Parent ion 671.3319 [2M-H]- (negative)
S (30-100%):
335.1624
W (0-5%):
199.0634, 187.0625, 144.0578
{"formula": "C18H20N6O", "fragments": "335.1624 C18H19N6O-, 187.0625 C9H7N4O-", "smiles": "Cn1nccc1C1CCCN(C(=O)c2cccc(-c3ncn[nH]3)c2)C1", "instrument": "Bruker timsTOF Pro 2", "collision_energy": "60 eV", "ccs": "249.6"}
